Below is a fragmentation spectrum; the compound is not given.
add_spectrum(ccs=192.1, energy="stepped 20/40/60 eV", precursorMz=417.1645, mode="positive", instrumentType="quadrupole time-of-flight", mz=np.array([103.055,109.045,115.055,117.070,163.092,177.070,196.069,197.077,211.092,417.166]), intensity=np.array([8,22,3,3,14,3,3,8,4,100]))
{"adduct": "[M+H]+", "fragments": "163.092 C11H12F+; 115.055 C9H7+; 109.045 C7H6F+; 103.055 C8H7+", "diagnostic_ions": "109.045 = fluorobenzyl", "formula": "C22H25FN2O3S", "smiles": "CNS(=O)(=O)c1cccc2c1CCN(C(=O)C1(c3ccccc3F)CCCC1)C2", "name": "2-[1-(2-fluorophenyl)cyclopentanecarbonyl]-N-methyl-1,2,3,4-tetrahydroisoquinoline-5-sulfonamide"}
